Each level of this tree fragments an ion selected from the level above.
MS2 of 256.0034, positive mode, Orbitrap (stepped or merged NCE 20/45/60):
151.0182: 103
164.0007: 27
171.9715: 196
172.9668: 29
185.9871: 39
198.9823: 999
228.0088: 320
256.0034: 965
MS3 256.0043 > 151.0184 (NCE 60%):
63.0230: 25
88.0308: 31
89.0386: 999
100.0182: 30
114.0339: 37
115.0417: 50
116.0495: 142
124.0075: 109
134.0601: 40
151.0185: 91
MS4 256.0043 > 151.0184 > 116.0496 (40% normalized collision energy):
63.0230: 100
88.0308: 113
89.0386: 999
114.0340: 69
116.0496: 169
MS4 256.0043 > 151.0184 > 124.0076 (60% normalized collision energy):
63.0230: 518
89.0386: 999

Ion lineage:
C10H8Cl2N3O+ -(C2H2ClN2O)-> C8H6ClN+ -(Cl)-> C8H6N+
C10H8Cl2N3O+ -(C2H2ClN2O)-> C8H6ClN+ -(CHN)-> C7H5Cl+
Q: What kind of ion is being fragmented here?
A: [M+H]+
Q: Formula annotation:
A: C10H7Cl2N3O
Q: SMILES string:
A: c12c(ccc(Cl)c1Cl)NC1=NC(=O)CN1C2
Q: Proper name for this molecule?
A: anagrelide
